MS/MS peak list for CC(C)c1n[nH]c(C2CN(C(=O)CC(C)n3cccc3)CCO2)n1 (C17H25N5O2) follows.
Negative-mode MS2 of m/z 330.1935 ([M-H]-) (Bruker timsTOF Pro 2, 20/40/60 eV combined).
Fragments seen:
strong (>30%) at m/z 195.1254 263.1520.
medium (5-30%) at m/z 165.1143 330.1938 150.0908 136.0880 123.0807 149.0833 124.0882 66.0357.
weak (<5%) at m/z 177.1139 109.0652.
Ion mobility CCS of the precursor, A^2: 180.3
